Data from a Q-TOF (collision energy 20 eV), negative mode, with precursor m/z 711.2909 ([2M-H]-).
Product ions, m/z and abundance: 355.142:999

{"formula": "C18H20N4O4", "precursor_ion": "C36H39N8O8-", "fragments": "355.142 C18H19N4O4-"}
